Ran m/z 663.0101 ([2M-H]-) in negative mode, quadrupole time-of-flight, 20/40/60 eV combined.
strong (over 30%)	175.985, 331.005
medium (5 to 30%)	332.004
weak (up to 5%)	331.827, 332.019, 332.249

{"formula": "C12H10F2N2O3S2", "fragments": "175.985 C5H6NO2S2-", "groups": "amide, sulfonamide, benzene ring, thiophene, aryl fluoride", "smiles": "Cc1cc(S(N)(=O)=O)sc1C(=O)Nc1ccc(F)c(F)c1"}
